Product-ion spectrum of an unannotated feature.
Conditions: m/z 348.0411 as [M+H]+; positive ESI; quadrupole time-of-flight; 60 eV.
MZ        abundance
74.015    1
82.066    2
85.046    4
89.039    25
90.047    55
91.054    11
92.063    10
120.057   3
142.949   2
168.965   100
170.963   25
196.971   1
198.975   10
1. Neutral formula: C14H16BrF2NO2
2. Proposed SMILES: COc1ccc(Br)cc1CC(=O)NCC1CC(F)(F)C1
3. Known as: 2-(5-bromo-2-methoxyphenyl)-N-[(3,3-difluorocyclobutyl)methyl]acetamide
